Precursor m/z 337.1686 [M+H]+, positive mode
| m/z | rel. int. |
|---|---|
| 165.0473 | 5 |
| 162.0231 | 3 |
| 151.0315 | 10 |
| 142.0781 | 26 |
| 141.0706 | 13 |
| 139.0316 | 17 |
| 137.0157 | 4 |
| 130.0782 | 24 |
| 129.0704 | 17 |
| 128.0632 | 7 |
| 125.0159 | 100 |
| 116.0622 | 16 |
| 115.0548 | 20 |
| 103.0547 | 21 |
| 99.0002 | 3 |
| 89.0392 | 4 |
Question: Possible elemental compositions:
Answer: C15H26ClFN2O3 (-0.8 ppm), C18H25ClN2O2 (+2.6 ppm), C17H25N2O3P (+3.1 ppm), C16H29FO2S2 (+6.0 ppm), C13H23ClF2N6 (-8.2 ppm); 45 CHNOPSFCl formulas within 10 ppm
Question: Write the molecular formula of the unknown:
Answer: C18H25ClN2O2
Question: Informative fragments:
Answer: 125.0159 = chlorobenzyl
Question: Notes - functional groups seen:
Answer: amide, secondary amine, benzene ring, pyrrolidine, aryl chloride
Question: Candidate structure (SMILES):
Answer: CNCC1CCN(C(=O)C2(c3ccccc3Cl)CCOCC2)C1
Question: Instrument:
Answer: Bruker timsTOF Pro 2
Question: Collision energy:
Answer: 60 eV
Question: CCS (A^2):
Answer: 174.5
